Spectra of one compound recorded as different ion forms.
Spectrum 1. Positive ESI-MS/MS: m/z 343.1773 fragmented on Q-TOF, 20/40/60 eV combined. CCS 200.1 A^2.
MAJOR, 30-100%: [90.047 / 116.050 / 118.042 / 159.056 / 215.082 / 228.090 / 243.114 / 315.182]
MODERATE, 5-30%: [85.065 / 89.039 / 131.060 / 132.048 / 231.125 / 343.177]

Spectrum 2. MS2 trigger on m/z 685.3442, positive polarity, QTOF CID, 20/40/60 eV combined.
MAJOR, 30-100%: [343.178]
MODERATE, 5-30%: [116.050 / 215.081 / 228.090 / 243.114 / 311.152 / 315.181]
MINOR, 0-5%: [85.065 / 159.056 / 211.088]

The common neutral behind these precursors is 342.1700 from 343.1773 as [M+H]+; 342.1685 from 685.3442 as [2M+H]+.
formula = C18H22N4O3
fragments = from the [2M+H]+ precursor, 343.178 C18H23N4O3+, 315.181 C17H23N4O2+, 311.152 C17H19N4O2+, 243.114 C14H15N2O2+, 215.081 C12H11N2O2+
name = 4-({4-[3-(1-methoxycyclobutyl)-1,2,4-oxadiazol-5-yl]phenyl}methyl)piperazin-2-one
smiles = COC1(c2noc(-c3ccc(CN4CCNC(=O)C4)cc3)n2)CCC1
